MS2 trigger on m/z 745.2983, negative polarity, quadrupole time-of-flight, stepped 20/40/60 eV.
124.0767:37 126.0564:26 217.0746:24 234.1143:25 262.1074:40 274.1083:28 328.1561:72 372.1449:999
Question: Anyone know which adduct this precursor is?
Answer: [2M-H]-
Question: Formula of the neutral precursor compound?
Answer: C20H23NO6
Question: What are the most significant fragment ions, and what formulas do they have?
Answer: 372.1449 C20H22NO6-, 328.1561 C19H22NO4-, 124.0767 C7H10NO-
Question: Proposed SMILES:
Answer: CCOc1cccc2c1OCC(C(=O)N(C)Cc1cc(C(=O)O)c(C)o1)C2
